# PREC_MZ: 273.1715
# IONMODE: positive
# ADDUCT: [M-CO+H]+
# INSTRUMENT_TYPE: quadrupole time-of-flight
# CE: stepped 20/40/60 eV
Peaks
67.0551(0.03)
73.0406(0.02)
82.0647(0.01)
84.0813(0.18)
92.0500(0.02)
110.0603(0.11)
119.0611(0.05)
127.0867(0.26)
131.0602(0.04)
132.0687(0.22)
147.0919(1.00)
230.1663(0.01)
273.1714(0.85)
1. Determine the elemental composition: C16H20N4O2
2. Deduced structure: O=C(NCc1ccn2ccnc2c1)N1CCOCC1C1CC1
